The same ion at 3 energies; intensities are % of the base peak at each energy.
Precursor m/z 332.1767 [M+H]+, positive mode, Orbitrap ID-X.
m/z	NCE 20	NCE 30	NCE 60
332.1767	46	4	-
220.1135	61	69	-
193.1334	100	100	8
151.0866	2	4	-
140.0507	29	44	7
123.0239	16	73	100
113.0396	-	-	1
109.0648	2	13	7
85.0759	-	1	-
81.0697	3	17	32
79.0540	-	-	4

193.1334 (C11H17N2O+) dominates at low energy and 123.0239 (C7H4FO+) at high energy.
FRAGMENTS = 220.1135 C13H15FNO+, 193.1334 C11H17N2O+, 140.0507 C7H7FNO+, 123.0239 C7H4FO+, 109.0648 C7H9O+, 81.0697 C6H9+
FORMULA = C18H22FN3O2
SMILES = CC(C)c1noc(C2(NC(=O)c3ccccc3F)CCCCC2)n1
NAME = 2-FLUORO-N-{1-[3-(PROPAN-2-YL)-1,2,4-OXADIAZOL-5-YL]CYCLOHEXYL}BENZAMIDE
